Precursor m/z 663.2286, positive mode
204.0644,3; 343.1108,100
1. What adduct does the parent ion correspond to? [2M+Na]+
2. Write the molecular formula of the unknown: C16H20N2O3S
3. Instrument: Bruker timsTOF Pro 2
4. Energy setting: 60 eV
5. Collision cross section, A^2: 257.7
